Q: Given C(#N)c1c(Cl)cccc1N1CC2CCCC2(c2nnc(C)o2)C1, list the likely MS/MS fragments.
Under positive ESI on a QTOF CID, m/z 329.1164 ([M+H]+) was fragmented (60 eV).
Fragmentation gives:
<pre>
(81.0704 1.00) C6H9+
(109.0651 0.78)
(79.0546 0.52) C6H7+
(192.0812 0.28) C14H10N+
(193.0886 0.27) C14H11N+
(111.0558 0.26) C5H7N2O+
(165.0223 0.23) C8H6ClN2+
(165.1028 0.19) C9H13N2O+
(77.0388 0.16) C6H5+
(228.0566 0.15) C14H11ClN+
(95.0609 0.11) C5H7N2+
(201.0344 0.10)
</pre>
CCS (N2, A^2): 172.3
